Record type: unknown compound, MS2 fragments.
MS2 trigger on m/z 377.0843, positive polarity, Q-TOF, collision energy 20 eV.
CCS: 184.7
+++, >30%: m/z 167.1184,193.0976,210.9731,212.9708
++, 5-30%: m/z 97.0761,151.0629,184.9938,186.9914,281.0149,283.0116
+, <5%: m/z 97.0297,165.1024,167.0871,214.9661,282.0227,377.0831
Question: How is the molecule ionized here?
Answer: [M+H]+
Question: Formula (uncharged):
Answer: C17H17ClN4O2S
Question: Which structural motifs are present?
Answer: amide, benzene ring, pyrazole, thiazole, aryl chloride
Question: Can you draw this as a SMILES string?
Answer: Cc1c(C2OCCC2C(=O)Nc2nc3ccc(Cl)cc3s2)cnn1C
